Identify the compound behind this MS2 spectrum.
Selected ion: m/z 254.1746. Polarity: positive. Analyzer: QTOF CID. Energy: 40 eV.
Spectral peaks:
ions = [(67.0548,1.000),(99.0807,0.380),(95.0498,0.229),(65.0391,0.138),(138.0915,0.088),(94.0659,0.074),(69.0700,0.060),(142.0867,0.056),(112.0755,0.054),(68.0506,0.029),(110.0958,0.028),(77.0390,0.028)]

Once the [M+H]+ adduct is accounted for, M = 254.1746 - 1.0073 = 253.1673 Da.
Neutral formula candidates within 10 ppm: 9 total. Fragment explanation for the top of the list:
C14H23NO3 -1.9 ppm, 99%
C7H20FN7O2 +4.2 ppm, 28%
C10H19N7O +8.8 ppm, 96%
Preferred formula C14H23NO3 -- -1.9 ppm, RDBE 4, strongest fragment support.
Peak-by-peak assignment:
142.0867 C7H12NO2+, loss of C7H12O
138.0915 C8H12NO+, loss of C6H12O2
112.0755 C6H10NO+, loss of C8H14O2
99.0807 C6H11O+, loss of C8H13NO2
95.0498 C6H7O+, loss of C8H17NO2
94.0659 C6H8N+, loss of C8H16O3
69.0700 C5H9+, loss of C9H15NO3
67.0548 C5H7+, loss of C9H17NO3
65.0391 C5H5+, loss of C9H19NO3
Likely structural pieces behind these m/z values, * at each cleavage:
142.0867 *N(*)C(=O)C1(COC)CCC1
99.0807 *C1(COC)CCC1
95.0498 *CC1(C(*)=O)CCC1
With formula C14H23NO3, the structure that explains the spectrum is COCC1(C(=O)N2CCOCC3(CC3)C2)CCC1.
